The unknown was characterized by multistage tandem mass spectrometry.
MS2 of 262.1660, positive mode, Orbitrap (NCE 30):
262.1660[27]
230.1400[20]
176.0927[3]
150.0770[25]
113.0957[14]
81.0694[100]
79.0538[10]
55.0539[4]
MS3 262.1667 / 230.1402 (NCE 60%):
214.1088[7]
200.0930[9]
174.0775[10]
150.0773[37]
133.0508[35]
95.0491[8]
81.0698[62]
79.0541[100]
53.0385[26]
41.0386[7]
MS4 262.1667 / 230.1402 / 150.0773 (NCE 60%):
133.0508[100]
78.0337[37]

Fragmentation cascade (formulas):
C13H20N5O+, minus CH4O gives C12H16N5+, minus C6H8 gives C6H8N5+
- Adduct: [M+H]+
- Elemental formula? C13H19N5O
- Structure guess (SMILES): COC1CC(Nc2ncnc3c2cnn3C)C1(C)C
